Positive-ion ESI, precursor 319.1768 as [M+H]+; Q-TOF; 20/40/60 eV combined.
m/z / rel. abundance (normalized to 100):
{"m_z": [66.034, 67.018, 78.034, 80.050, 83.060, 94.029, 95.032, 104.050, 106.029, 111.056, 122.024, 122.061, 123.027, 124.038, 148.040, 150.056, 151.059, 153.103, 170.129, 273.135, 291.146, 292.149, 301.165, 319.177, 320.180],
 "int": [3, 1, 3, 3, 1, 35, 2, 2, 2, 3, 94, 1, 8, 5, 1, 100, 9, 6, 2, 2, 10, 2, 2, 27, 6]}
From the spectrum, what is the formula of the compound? C16H22N4O3. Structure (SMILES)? CCOc1ncccc1C(=O)NCCCc1nc(C(C)C)no1.
